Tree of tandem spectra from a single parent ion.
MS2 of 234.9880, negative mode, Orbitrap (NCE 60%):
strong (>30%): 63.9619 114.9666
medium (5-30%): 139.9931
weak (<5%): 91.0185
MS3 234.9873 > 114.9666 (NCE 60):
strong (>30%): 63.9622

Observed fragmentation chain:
C8H5F2O4S- -(C7H4O2)-> CHF2O2S-
Which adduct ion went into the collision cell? [M-H]-. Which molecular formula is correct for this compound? C8H6F2O4S. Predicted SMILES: O=C(O)c1ccc(S(=O)(=O)C(F)F)cc1.
